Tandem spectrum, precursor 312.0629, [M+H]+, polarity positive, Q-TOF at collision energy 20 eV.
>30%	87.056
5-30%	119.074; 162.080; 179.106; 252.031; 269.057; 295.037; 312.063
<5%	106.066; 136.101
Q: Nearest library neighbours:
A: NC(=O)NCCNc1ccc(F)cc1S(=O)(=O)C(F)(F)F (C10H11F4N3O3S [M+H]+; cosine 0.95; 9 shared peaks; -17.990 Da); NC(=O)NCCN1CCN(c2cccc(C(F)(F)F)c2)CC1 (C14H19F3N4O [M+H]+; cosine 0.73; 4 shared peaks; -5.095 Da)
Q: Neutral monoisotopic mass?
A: 311.0551
Q: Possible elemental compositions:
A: C14H14ClNO5 (-1.4 ppm), C10H12F3N3O3S (+1.5 ppm), C18H11F2NS (-7.7 ppm), C11H11FN5O3P (-8.8 ppm); 66 CHNOPSFCl formulas within 10 ppm
Q: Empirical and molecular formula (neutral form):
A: C10H12F3N3O3S
Q: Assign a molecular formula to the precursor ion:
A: C10H13F3N3O3S+
Q: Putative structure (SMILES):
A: C(CNc1ccccc1S(=O)(=O)C(F)(F)F)NC(N)=O
